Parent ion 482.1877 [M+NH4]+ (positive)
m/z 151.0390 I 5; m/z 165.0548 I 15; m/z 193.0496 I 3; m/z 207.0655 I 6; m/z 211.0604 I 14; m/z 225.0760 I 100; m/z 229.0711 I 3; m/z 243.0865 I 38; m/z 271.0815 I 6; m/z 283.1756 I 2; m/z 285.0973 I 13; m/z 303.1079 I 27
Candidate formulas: C13H25Cl2F3N10O (-0.7 ppm), C19H28O13 (+1.9 ppm), C20H29FO9S (+4.8 ppm); 149 CHNOPSFCl formulas within 5 ppm. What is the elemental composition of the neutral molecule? C19H28O13. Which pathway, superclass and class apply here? Terpenoids; Monoterpenoids. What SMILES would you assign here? COC(=O)C1=COC(OC2OC(CO)C(O)C(O)C2O)C(C(C)OC(C)=O)C1CC(=O)O. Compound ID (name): Diderroside. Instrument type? Orbitrap ID-X. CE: NCE 15%.
